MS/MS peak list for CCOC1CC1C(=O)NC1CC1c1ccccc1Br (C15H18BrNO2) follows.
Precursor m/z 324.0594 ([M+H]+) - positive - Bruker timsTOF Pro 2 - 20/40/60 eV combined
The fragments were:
peaks = [(278.018, 0.04), (212.007, 0.15), (194.980, 0.02), (168.965, 0.05), (133.087, 0.03), (132.080, 0.04), (116.062, 0.44), (115.054, 0.18), (113.060, 0.05), (85.028, 1.00)]
Collision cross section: 167.7
